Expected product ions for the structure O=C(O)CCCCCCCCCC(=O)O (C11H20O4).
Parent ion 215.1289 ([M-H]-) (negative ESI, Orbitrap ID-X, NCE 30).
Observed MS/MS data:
153.128,1000; 197.118,943
215.128,655; 57.034,24
125.097,23; 171.139,22
